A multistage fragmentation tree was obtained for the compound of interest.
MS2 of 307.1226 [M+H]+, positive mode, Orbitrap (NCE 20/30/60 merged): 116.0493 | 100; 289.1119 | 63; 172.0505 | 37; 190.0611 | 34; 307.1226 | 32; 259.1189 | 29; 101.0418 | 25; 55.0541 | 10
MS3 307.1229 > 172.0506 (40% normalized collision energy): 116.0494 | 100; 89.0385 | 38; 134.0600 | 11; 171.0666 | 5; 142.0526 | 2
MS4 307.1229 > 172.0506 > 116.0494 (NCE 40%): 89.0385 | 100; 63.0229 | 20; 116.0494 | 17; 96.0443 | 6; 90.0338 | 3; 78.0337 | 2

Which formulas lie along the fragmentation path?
C14H19N4O2S+ -(C5H13NOS)-> C9H6N3O+ -(CN2O)-> C8H6N+
formula: C14H18N4O2S
smiles: CSCCC(CO)NC(=O)c1cc(-c2ccccn2)n[nH]1
